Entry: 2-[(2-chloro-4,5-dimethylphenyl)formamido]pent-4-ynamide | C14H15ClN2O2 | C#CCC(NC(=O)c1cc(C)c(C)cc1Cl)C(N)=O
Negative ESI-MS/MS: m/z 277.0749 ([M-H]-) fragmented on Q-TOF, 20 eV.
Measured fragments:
peak 94.0305 I=100
peak 109.0425 I=5
peak 182.0386 I=63
